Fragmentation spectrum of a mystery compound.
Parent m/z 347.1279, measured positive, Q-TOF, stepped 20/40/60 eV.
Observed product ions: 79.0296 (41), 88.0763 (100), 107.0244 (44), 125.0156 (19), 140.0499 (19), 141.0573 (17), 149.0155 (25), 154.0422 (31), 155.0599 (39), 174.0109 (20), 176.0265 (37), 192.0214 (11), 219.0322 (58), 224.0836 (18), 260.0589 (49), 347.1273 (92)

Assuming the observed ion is [M+H]+, M is 347.1279 - 1.0073 = 346.1206 Da.
Taking C17H19ClN4O2 from the 88 candidates at 10 ppm (+2.8 ppm error, RDBE 10).
Product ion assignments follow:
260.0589 C13H11ClN3O+, loss of morpholine (C4H9NO)
176.0265 C10H7ClN+, loss of C7H13N3O2
154.0422 C8H9ClN+, loss of C9H11N3O2
149.0155 C9H6Cl+, loss of C8H14N4O2
107.0244 C5H3N2O+, loss of C12H17ClN2O
88.0763 C4H10NO+, loss of C13H10ClN3O
79.0296 C4H3N2+, loss of C13H17ClN2O2
Which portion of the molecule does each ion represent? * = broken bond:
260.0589 *C(CNc1oc(C)nc1C#N)c1ccccc1Cl
154.0422 *NCC(*)c1ccccc1Cl
107.0244 *c1oc(C)nc1C#N
88.0763 *N1CCOCC1
So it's Cc1nc(C#N)c(NCC(c2ccccc2Cl)N2CCOCC2)o1, which fits C17H19ClN4O2.
